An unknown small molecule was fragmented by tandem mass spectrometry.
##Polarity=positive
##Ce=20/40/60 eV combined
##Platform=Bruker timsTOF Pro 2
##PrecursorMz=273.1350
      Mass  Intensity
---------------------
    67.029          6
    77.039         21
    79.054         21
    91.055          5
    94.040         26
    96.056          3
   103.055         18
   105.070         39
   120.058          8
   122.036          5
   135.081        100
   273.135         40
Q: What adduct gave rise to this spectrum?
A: [M+H]+
Q: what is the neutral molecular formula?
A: C14H16N4O2
Q: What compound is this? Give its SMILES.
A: COc1ccccc1CCNC(=O)c1nccnc1N
